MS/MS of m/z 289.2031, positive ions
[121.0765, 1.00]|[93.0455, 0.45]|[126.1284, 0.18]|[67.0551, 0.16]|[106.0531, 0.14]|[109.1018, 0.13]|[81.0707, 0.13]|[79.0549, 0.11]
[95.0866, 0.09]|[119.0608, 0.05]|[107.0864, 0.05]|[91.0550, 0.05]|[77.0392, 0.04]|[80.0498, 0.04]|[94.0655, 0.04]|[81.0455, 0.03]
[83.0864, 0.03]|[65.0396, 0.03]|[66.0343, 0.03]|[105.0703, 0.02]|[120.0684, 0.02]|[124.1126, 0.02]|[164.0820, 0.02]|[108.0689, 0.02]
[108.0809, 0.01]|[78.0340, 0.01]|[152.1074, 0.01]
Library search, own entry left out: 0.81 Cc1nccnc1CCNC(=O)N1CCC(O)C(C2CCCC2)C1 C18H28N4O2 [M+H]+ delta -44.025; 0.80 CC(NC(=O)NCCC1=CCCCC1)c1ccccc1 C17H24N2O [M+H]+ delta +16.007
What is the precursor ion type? [M+H]+
Possible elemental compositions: C16H24N4O (+2.8 ppm), C14H29N2O2P (-2.9 ppm), C15H29ClN2O (-3.5 ppm), C15H28O5 (+7.5 ppm); 9 CHNOPSFCl formulas within 10 ppm
Write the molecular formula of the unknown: C16H24N4O
Annotated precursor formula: C16H25N4O+
Key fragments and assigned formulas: 126.1284 C8H16N+; 121.0765 C7H9N2+; 109.1018 C8H13+; 106.0531 C6H6N2+; 93.0455 C5H5N2+; 81.0707 C6H9+; 79.0549 C6H7+; 67.0551 C5H7+
Detected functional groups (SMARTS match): urea; pyrrolidine
SMILES: Cc1nccnc1CCNC(=O)N1CC2CCCCC2C1
Name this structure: N-[2-(3-methylpyrazin-2-yl)ethyl]-octahydro-1H-isoindole-2-carboxamide
Instrument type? Bruker timsTOF Pro 2
Collision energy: 60 eV
CCS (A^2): 174.2
